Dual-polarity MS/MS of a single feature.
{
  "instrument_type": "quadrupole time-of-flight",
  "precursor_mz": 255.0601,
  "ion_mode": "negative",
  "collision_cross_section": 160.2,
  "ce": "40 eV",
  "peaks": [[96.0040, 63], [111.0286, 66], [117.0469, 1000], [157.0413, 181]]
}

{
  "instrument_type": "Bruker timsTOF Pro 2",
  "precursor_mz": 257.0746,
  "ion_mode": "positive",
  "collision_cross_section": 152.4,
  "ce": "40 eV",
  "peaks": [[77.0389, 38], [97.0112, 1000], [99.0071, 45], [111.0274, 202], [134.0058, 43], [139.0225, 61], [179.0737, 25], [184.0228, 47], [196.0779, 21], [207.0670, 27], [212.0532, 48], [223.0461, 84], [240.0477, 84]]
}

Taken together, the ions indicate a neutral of 256.0674 from 255.0601 as [M-H]-, 256.0673 from 257.0746 as [M+H]+.
{"formula": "C14H12N2OS", "fragments": "from the [M-H]- precursor, 157.0413 C9H5N2O-; 117.0469 C7H5N2-; 111.0286 C6H7S-; 96.0040 C5H4S-", "smiles": "N#Cc1ccccc1NC(=O)CCc1ccsc1"}
